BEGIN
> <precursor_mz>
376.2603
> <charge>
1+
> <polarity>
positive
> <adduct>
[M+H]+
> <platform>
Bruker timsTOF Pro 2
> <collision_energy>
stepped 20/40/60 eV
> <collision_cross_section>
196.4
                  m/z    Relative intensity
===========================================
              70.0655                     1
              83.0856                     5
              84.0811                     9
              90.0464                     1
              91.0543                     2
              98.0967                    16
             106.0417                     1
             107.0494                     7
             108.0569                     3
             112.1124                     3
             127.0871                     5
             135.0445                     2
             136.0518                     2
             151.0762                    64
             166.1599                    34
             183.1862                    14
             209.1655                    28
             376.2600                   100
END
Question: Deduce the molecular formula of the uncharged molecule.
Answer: C21H33N3O3
Question: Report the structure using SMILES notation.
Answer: C(NC(=O)NC1CCN(CC2CCCC2)CC1)c1ccc(OC)c(OC)c1
